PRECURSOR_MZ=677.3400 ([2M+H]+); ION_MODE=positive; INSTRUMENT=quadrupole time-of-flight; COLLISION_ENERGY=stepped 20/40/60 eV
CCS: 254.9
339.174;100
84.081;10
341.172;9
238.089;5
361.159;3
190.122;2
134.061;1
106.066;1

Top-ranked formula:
C17H26N2O3S
Which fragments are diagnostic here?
84.081 = tetrahydropyridinium (piperidine type)
Inferred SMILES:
O=C(CC(C)C)NCc1cccc(S(=O)(=O)N2CCCCC2)c1
